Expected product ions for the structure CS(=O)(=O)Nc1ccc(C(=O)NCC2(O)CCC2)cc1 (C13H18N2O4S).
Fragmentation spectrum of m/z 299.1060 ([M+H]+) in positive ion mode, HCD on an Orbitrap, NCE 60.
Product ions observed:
          mz          int
-------------------------
     67.0540            2
     91.0414            8
     92.0254            4
     92.0492            6
    108.0442            2
    109.0520            6
    110.0598            2
    119.0363          100
    120.0442           43
    121.0282            5
    198.0220           37
